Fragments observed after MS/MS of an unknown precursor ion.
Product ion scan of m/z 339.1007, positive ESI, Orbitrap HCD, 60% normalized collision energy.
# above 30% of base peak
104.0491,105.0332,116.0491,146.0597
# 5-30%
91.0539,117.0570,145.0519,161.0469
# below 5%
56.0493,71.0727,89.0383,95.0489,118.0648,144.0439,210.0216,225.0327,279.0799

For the [M+H]+ case the neutral comes to 339.1007 - 1.0073 = 338.0934 Da.
49 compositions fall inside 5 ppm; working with C15H18N2O5S (-0.6 ppm; RDBE 8).
Diagnostic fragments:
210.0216 C9H8NO3S+, loss of C6H11NO2
146.0597 C9H8NO+, loss of C6H11NO4S
145.0519 C9H7NO+, loss of C6H12NO4S
117.0570 C8H7N+, loss of C7H12NO5S
116.0491 C8H6N+, loss of C7H13NO5S
Fragment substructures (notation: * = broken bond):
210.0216 *S(=O)(=O)c1cnc(-c2ccccc2)o1
146.0597 *c1cnc(-c2ccccc2)o1
145.0519 *c1cnc(-c2ccccc2)o1
Assigned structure COC(=O)C(NS(=O)(=O)c1cnc(-c2ccccc2)o1)C(C)C; molecular formula C15H18N2O5S.
